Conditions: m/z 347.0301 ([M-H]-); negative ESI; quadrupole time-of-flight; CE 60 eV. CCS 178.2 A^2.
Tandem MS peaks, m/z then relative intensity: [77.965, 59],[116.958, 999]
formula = C13H17ClN2O3S2
smiles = O=C(C1CC1)N1CCC(NS(=O)(=O)c2sccc2Cl)CC1
name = 3-chloro-N-(1-cyclopropanecarbonylpiperidin-4-yl)thiophene-2-sulfonamide
